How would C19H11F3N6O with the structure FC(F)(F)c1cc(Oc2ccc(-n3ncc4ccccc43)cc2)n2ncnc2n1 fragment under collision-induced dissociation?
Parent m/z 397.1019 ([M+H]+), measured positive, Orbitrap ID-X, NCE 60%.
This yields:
x=260.0928 y=81; x=235.0980 y=86; x=233.0822 y=57; x=194.0838 y=183; x=193.0760 y=337 <C13H9N2+>; x=192.0682 y=999; x=167.0734 y=56; x=167.0599 y=54; x=166.0652 y=596; x=163.0114 y=67; x=140.0495 y=155; x=139.0543 y=173
